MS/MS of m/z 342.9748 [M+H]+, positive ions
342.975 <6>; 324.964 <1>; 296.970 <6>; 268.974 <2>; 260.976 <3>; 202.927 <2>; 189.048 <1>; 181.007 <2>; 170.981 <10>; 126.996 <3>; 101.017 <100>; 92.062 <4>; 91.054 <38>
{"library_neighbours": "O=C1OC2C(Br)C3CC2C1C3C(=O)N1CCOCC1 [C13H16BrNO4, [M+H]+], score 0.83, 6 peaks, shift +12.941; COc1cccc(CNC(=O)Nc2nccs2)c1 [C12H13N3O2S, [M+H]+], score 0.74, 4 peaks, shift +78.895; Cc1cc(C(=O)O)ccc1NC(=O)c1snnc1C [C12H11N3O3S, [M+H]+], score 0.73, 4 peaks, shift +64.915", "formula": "C12H11BrN2O3S", "fragments": "170.981 C7H8Br+, 101.017 C3H5N2S+, 91.054 C7H7+", "name": "6-bromo-2-oxo-N-(1,3-thiazol-2-yl)hexahydro-2H-3,5-methanocyclopenta[b]furan-7-carboxamide", "smiles": "O=C(Nc1nccs1)C1C2CC3C(OC(=O)C31)C2Br", "instrument": "Orbitrap ID-X", "collision_energy": "NCE 45%"}
